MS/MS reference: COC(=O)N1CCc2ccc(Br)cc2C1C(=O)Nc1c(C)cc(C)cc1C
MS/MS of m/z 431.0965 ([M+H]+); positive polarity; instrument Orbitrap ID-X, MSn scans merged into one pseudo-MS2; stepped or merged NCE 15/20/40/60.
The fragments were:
+++ >30%: m/z 267.9967 144.0806
++ 5-30%: m/z 224.0070 145.0884 42.0338 295.9918
+ <5%: m/z 208.9835 116.0619
